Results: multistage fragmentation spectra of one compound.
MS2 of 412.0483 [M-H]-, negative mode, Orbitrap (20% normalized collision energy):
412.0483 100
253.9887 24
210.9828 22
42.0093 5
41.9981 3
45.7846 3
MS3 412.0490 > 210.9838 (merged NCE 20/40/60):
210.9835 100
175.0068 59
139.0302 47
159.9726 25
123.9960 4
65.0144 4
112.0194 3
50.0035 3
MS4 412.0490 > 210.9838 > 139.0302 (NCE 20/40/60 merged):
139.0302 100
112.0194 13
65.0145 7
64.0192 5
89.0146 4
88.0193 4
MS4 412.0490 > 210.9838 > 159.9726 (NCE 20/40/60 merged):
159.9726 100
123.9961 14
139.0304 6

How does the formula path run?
C18H12Cl2N7O- -(C9H7N5O)-> C9H5Cl2N2- -(Cl2H2)-> C9H3N2-
C18H12Cl2N7O- -(C9H7N5O)-> C9H5Cl2N2- -(C3HN)-> C6H4Cl2N-
Formula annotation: C18H13Cl2N7O
Deduced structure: O=C(NC(c1ccccc1)c1nn[nH]n1)c1ccn(-c2ccc(Cl)cc2Cl)n1
